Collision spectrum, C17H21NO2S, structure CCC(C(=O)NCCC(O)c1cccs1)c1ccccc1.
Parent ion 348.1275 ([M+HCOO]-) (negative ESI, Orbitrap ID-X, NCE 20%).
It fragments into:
44.9977:100 162.0916:15[C10H12NO-] 302.1210:11[C17H20NO2S-] 41.9980:5[CNO-] 218.1178:3[C13H16NO2-]
